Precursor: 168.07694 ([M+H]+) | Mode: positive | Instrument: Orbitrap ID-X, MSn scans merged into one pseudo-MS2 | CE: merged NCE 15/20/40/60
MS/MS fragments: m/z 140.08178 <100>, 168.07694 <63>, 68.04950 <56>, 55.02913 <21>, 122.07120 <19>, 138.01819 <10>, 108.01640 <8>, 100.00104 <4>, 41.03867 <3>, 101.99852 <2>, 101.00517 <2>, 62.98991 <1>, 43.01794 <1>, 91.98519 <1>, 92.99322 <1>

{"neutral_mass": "167.0695", "precursor_ion": "C7H10N3O2+", "fragments": "140.08178 C6H10N3O+, 122.07120 C6H8N3+, 41.03867 C3H5+", "neutral_losses": "CO (carbon monoxide) to 140.08178, CH2O2 (formic acid (or H2O + CO)) to 122.07120", "formula": "C7H9N3O2", "rdbe": "5", "groups": "carboxylic acid", "smiles": "C(C(=O)O)c1nc(C2CC2)n[nH]1"}
